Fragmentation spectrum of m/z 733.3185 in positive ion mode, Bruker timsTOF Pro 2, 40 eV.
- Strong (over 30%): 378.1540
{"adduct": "[2M+Na]+", "formula": "C18H21N5O3", "fragments": "378.1540 C18H21N5NaO3+"}
